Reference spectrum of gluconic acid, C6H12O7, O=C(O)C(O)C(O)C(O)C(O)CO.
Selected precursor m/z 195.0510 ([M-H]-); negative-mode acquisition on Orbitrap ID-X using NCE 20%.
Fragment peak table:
Mz = [195.0505,129.0188,75.0082,99.0083,87.0082,59.0133,57.0340,177.0400,159.0294,71.0133,85.0290,89.0238]
intensity = [100,52,48,20,13,9,5,5,4,4,4,4]
